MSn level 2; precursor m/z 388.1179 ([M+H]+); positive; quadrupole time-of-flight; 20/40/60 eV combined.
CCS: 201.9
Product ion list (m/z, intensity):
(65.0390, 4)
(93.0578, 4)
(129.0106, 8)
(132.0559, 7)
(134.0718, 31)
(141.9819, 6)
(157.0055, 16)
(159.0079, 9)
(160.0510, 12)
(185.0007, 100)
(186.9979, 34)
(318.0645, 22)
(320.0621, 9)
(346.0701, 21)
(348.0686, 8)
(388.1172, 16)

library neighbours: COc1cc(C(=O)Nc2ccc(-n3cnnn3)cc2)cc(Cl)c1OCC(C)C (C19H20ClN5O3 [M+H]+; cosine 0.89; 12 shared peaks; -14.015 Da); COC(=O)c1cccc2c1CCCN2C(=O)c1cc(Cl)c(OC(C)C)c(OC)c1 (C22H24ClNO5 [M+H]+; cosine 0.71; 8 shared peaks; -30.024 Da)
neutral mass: 387.1098
formula: C18H18ClN5O3
neutral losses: C3H6 (propene) to 346.0701
smiles: COc1cc(C(=O)Nc2cccc(-n3cnnn3)c2)cc(Cl)c1OC(C)C
